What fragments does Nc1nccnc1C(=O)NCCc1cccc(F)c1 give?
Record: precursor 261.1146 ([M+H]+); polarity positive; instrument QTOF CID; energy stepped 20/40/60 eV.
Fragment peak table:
261.115	100
244.088	3
243.105	16
123.061	39
122.035	39
103.055	23
96.056	3
94.041	86
77.039	9
67.030	2
